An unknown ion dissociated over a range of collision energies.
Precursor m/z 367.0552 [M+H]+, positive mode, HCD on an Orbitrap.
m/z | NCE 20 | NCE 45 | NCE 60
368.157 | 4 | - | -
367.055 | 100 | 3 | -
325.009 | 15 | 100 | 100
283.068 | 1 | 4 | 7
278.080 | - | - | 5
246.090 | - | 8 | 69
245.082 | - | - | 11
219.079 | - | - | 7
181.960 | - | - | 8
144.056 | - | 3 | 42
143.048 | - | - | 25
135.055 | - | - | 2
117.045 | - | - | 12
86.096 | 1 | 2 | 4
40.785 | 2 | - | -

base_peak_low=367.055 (C18H16BrN4+); base_peak_high=325.009 (C15H10BrN4+)
What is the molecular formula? C18H15BrN4
What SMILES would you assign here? C(C)Cn1c(-c2ccc(Br)cc2)nc2nc3ccccc3nc21
